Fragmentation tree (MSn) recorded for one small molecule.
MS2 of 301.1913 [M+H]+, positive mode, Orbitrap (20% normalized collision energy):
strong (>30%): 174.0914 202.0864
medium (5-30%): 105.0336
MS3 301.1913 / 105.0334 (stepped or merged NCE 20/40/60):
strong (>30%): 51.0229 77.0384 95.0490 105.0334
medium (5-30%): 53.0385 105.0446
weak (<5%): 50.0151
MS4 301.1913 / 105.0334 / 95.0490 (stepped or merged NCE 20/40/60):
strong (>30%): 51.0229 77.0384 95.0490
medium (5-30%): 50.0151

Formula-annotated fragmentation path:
C18H25N2O2+, minus C11H20N2O gives C7H5O+
Formula	C18H24N2O2
Smiles	CC1CCN(C(=O)C2CCCN2C(=O)c2ccccc2)CC1
